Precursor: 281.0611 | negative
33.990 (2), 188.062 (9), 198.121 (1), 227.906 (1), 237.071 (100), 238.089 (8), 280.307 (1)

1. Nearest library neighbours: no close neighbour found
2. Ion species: [M-H]-
3. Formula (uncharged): C12H14N2O4S
4. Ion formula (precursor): C12H13N2O4S-
5. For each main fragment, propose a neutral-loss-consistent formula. 237.071 C11H13N2O2S-
6. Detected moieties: carboxylic acid, amide, lactam, piperazine, thiophene
7. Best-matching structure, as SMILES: CC1(C)C(=O)NCCN1C(=O)c1ccc(C(=O)O)s1
8. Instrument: Bruker timsTOF Pro 2
9. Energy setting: 20/40/60 eV combined
10. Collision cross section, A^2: 236.8
